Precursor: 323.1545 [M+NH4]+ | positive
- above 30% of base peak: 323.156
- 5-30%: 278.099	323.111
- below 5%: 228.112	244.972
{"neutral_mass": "305.1198", "candidate_formulas": "C10H14F3N7O (-1.7 ppm), C7H21ClFN7OS (+1.9 ppm), C13H13F2N7 (+2.0 ppm), C13H24NO3PS (-2.5 ppm), C15H19N3O2S (+2.9 ppm); 21 CHNOPSFCl formulas within 5 ppm", "formula": "C15H19N3O2S", "smiles": "CCN1CCN(S(=O)(=O)c2cccc3cccnc23)CC1", "instrument": "Orbitrap ID-X", "collision_energy": "NCE 20"}
